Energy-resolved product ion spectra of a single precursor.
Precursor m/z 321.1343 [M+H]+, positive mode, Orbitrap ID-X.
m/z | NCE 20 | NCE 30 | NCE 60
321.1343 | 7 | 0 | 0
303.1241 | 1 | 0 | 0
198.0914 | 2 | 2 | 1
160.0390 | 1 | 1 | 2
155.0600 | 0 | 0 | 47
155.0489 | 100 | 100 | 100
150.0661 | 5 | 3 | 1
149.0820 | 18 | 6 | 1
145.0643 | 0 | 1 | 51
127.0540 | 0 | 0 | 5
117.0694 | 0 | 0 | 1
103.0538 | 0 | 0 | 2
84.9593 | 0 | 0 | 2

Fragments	155.0489 C11H7O+, 149.0820 C7H9N4+
Formula	C18H16N4O2
Smiles	O=C(NCCNC(=O)c1cnccn1)c1ccc2ccccc2c1
